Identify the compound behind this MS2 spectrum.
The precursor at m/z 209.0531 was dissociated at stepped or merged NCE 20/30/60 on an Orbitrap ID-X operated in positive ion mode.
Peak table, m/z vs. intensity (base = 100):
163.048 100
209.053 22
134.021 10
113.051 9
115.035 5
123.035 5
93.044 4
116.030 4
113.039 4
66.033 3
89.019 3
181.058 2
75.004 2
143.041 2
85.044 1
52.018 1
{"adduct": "[M+H]+", "neutral_losses": "CH2O2 (formic acid (or H2O + CO)) to 163.048", "formula": "C7H7F3N2O2", "smiles": "FC(F)(F)c1cc(C)n(CC(=O)O)n1"}
